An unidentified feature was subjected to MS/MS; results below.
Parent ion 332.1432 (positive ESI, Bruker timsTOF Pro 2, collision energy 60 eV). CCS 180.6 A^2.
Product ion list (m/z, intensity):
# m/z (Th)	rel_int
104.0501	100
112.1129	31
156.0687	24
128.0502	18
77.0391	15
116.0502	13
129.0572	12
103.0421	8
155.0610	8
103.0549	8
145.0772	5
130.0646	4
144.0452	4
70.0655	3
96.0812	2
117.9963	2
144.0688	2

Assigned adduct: [M+H]+. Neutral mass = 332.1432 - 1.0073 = 331.1359 Da.
Formula: C17H21N3O2S, +1.4 ppm, RDBE 9 (one of 51 candidates at 10 ppm).
What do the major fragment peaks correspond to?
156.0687 C10H8N2+, loss of C7H14NO2S
155.0610 C10H7N2+, loss of C7H15NO2S
112.1129 C7H14N+, loss of C10H8N2O2S
77.0391 C6H5+, loss of C11H17N3O2S; phenyl
70.0655 C4H8N+, loss of C13H14N2O2S
Fragments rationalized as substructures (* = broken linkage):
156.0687 *c1cnc(-c2ccccc2)nc1
155.0610 *c1cnc(-c2ccccc2)nc1
112.1129 *N1CCC(C)CC1C
77.0391 *c1ccccc1
So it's CC1CCN(S(=O)(=O)c2cnc(-c3ccccc3)nc2)C(C)C1, which fits C17H21N3O2S.
